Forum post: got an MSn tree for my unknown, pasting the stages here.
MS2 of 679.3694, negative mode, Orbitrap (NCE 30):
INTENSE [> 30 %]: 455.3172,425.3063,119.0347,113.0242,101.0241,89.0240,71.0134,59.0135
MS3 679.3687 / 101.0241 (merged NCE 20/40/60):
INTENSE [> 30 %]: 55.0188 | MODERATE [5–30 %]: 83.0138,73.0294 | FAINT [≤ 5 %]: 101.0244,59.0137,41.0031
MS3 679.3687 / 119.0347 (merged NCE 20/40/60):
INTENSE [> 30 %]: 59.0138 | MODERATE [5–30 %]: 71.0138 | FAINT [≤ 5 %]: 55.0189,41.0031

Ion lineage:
C36H55O12-, minus C32H50O9 gives C4H5O3-
C36H55O12-, minus C32H48O8 gives C4H7O4-
ADDUCT	[M-H]-
FORMULA	C36H56O12
CLASS	Lipids and lipid-like molecules > Prenol lipids
SMILES	CC1(C)CCC2(C(=O)O)CCC3(CO)C(=CCC4C5(C)CC(O)C(OC6OC(CO)C(O)C(O)C6O)C(C)(C(=O)O)C5CCC43C)C2C1
NAME	Tenuifolin
